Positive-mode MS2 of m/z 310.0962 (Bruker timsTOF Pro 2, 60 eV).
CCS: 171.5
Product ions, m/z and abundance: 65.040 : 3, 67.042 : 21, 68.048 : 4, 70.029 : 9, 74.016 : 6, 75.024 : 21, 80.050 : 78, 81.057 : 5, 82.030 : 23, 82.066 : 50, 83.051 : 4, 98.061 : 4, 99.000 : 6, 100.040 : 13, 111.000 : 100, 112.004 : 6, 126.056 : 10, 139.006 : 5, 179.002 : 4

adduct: [M+H]+
neutral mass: 309.0880
precursor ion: C14H17ClN3O3+
fragments: 111.000 C6H4Cl+; 82.066 C5H8N+; 80.050 C5H6N+
formula: C14H16ClN3O3
rdbe: 8
groups: alcohol; methoxy; benzene ring; pyrrolidine; aryl chloride
smiles: N1(c2nc(-c3cccc(Cl)c3)no2)CC(OC)CC1CO
name: [(2S,4S)-1-[3-(3-chlorophenyl)-1,2,4-oxadiazol-5-yl]-4-methoxypyrrolidin-2-yl]methanol
